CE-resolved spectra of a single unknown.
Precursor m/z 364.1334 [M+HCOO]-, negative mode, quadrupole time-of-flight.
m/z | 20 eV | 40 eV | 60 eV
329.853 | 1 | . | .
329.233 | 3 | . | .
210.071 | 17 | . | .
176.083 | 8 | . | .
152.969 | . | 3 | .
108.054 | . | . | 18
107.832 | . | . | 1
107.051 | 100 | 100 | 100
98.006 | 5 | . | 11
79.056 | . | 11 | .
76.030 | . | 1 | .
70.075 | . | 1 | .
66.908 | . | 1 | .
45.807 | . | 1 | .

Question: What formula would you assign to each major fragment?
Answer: 210.071 C9H12N3OS-, 107.051 C7H7O-, 98.006 C4H4NS-, 79.056 C6H7-
Question: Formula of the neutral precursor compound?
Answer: C16H21N3O2S
Question: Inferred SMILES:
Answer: Cc1ccc(OCC(C)NC(=O)NCc2nc(C)cs2)cc1
